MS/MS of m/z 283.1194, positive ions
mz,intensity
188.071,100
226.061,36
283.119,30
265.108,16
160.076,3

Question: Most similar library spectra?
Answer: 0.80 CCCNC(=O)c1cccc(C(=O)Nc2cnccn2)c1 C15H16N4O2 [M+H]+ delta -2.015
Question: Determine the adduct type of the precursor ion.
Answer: [M+H]+
Question: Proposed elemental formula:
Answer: C15H14N4O2
Question: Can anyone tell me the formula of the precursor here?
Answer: C15H15N4O2+
Question: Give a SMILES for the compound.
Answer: O=C(Nc1cnccn1)c1ccc(C(=O)NC2CC2)cc1
Question: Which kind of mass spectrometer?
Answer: Bruker timsTOF Pro 2
Question: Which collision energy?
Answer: 20 eV
Question: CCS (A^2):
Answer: 174.7
